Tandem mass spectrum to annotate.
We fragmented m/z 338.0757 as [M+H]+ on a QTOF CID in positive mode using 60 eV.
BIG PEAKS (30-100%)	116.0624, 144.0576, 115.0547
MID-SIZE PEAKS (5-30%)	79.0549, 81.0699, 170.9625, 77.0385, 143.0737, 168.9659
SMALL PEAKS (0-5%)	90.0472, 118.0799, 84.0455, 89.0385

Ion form [M+H]+; neutral M computed as 338.0757 - 1.0073 = 337.0684.
Elemental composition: C16H20BrNO2, +2.0 ppm, RDBE 7.
With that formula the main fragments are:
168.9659 C7H6Br+, loss of C9H15NO2
144.0576 C10H8O+, loss of C6H13BrNO
143.0737 C10H9N+, loss of C6H12BrO2
116.0624 C9H8+, loss of C7H13BrNO2
115.0547 C9H7+, loss of C7H14BrNO2
90.0472 C7H6+, loss of C9H15BrNO2
81.0699 C6H9+, loss of C10H12BrNO2
79.0549 C6H7+, loss of C10H14BrNO2
77.0385 C6H5+, loss of C10H16BrNO2; phenyl
The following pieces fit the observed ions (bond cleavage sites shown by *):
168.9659 *C(*)c1cccc(Br)c1
144.0576 *C(=O)C1CC1c1cccc(*)c1
116.0624 *c1cccc(C2CC2*)c1
115.0547 *c1cccc(C2CC2*)c1
Solution: 2-(3-bromophenyl)-N-(4-hydroxycyclohexyl)cyclopropane-1-carboxamide (C16H20BrNO2), SMILES O=C(NC1CCC(O)CC1)C1CC1c1cccc(Br)c1.
